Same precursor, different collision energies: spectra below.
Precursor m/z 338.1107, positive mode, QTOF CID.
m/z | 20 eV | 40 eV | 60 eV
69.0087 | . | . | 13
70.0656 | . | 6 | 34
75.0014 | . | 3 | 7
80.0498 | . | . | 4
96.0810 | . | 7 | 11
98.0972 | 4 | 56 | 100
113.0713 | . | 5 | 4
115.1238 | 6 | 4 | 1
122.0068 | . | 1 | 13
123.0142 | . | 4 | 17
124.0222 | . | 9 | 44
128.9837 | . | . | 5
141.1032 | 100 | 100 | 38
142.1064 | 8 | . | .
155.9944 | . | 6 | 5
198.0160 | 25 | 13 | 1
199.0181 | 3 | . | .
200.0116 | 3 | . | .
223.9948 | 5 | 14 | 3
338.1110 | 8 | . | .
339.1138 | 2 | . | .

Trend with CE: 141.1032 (C7H13N2O+) dominant early, 98.0972 (C6H12N+) dominant late.
Q: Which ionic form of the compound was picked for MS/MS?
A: [M+H]+
Q: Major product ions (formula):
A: 223.9948 C8H6N3OS2+, 198.0160 C7H8N3S2+, 141.1032 C7H13N2O+, 98.0972 C6H12N+, 96.0810 C6H10N+, 70.0656 C4H8N+, 69.0087 C2HN2O+
Q: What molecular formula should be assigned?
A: C14H19N5OS2
Q: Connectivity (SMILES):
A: Cc1ccsc1-c1nsc(NC(=O)NC2CCN(C)CC2)n1
